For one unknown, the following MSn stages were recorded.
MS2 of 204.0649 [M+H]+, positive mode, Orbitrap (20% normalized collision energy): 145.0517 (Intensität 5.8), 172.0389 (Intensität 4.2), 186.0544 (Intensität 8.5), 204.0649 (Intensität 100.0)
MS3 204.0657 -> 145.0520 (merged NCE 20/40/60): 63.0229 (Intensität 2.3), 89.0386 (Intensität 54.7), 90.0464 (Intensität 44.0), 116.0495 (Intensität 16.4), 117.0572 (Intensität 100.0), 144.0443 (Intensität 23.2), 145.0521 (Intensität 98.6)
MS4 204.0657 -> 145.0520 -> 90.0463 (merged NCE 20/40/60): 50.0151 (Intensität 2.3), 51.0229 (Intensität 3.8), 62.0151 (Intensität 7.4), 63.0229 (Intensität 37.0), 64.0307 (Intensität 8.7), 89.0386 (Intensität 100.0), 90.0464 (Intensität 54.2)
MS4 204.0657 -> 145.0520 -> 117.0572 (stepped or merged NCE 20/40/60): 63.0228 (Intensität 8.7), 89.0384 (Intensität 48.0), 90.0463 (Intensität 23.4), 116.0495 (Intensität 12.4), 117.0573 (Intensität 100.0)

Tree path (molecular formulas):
C11H10NO3+ -(C2H3O2)-> C9H7NO+ -(C2HNO)-> C7H6+
C11H10NO3+ -(C2H3O2)-> C9H7NO+ -(CO)-> C8H7N+
1. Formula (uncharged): C11H9NO3
2. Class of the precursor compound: Organoheterocyclic compounds > Isoquinolines and derivatives
3. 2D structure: Cn1cc(C(=O)O)c2ccccc2c1=O
